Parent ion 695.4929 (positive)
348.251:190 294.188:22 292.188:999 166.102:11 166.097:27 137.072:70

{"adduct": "[2M+H]+", "neutral_mass": "347.2434", "formula": "C17H29N7O", "precursor_ion": "C34H59N14O2+", "fragments": "348.251 C17H30N7O+; 292.188 C13H22N7O+; 137.072 C7H9N2O+", "smiles": "C(C)(C)c1cc(C(=O)NCc2nnnn2CCCC)nn1C(C)(C)C", "instrument": "Bruker timsTOF Pro 2", "collision_energy": "40 eV", "ccs": "266.9"}
